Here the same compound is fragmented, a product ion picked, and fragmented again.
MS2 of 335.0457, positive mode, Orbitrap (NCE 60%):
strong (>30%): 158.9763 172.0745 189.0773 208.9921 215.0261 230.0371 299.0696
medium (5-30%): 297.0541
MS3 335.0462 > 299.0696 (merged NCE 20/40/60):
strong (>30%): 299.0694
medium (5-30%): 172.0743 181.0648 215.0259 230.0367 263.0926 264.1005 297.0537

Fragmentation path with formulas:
C15H13Cl2N4O+ -(ClH)-> C15H12ClN4O+
Adduct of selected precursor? [M+H]+
Chemical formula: C15H12Cl2N4O
Annotated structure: O=C1CCCC2=C1C(c1ccc(Cl)cc1Cl)n1ncnc1N2
